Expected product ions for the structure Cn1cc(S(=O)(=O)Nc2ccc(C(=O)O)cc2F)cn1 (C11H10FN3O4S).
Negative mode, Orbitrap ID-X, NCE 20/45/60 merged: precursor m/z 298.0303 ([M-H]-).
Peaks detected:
63.962;53  81.045;75  88.019;20  89.027;64  105.022;21  109.033;148  110.041;96  153.023;150  155.049;58  227.030;25  254.040;60  298.030;1000
